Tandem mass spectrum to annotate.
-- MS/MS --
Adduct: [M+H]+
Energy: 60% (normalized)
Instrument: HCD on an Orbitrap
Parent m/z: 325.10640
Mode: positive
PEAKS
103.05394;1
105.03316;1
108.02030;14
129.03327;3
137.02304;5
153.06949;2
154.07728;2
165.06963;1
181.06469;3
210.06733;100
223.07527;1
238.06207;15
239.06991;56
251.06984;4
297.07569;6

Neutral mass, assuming [M+H]+: 325.10640 - 1.0073 = 324.0991 Da.
Formula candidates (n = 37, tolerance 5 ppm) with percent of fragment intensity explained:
C17H18F2O2S -1.3 ppm, 99%
C19H16O5 -2.0 ppm, 100%
C12H16N6O3S -4.1 ppm, 98%
Highest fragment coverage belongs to C19H16O5, which deviates by -2.0 ppm and has RDBE 12.
My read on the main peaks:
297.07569 C17H13O5+, loss of ethylene (C2H4)
251.06984 C16H11O3+, loss of C3H6O2
239.06991 C15H11O3+, loss of C4H6O2
238.06207 C15H10O3+, loss of C4H7O2
210.06733 C14H10O2+, loss of C5H7O3
Identified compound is Efloxate; C19H16O5; CCOC(=O)COc1ccc2c(=O)cc(-c3ccccc3)oc2c1
